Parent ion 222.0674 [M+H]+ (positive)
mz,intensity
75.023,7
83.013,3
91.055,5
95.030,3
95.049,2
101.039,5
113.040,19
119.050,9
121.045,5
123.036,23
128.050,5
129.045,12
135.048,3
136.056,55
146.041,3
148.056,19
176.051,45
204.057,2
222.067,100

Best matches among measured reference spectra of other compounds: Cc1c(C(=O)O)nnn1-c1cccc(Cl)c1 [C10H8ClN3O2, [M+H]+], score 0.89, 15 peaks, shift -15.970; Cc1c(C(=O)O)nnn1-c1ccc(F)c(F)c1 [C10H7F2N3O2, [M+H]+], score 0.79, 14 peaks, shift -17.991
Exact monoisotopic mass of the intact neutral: 221.0601
Formula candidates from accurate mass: C10H8FN3O2 (+0.3 ppm), C7H12ClF4N (+3.1 ppm), C5H9ClFN7 (+4.2 ppm), C7H9F2N3O3 (-4.9 ppm); 7 CHNOPSFCl formulas within 5 ppm
Formula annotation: C10H8FN3O2
Formula, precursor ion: C10H9FN3O2+
Functional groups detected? carboxylic acid, benzene ring, aryl fluoride
Canonical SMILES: Cc1c(C(=O)O)nnn1-c1ccc(F)cc1
Instrument: Orbitrap ID-X
Energy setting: NCE 15/20/60 merged
